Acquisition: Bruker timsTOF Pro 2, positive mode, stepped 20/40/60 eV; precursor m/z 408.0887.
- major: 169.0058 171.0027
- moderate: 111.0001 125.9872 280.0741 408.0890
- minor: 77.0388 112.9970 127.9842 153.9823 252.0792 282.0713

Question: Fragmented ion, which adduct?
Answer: [M+H]+
Question: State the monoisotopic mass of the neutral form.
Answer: 407.0803
Question: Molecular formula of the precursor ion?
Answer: C19H20Cl2N3O3+
Question: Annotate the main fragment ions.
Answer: 280.0741 C14H15ClNO3+; 169.0058 C8H6ClO2+; 111.0001 C6H4Cl+; 77.0388 C6H5+
Question: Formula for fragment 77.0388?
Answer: C6H5+
Question: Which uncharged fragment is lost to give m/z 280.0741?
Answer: C5H5ClN2
Question: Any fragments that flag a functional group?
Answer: 77.0388 = phenyl
Question: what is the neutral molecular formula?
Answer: C19H19Cl2N3O3
Question: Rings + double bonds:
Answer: 11
Question: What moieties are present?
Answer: amide; methoxy; benzene ring; pyridine; piperidine; aryl chloride
Question: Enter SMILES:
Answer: COc1ccc(Cl)cc1C(=O)N1CCC(C(=O)Nc2ccc(Cl)cn2)CC1
